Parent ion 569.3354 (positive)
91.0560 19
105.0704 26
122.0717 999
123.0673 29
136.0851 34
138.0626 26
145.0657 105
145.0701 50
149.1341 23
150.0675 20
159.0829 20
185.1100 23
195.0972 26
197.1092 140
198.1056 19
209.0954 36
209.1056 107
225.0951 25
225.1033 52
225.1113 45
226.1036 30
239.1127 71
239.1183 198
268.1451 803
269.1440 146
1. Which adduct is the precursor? [2M+H]+
2. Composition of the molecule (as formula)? C16H20N4O
3. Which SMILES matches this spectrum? NCc1cccc(CCC(=O)N2CCc3[nH]ncc3C2)c1
4. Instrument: Bruker timsTOF Pro 2
5. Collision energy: 60 eV
6. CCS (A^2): 224.3
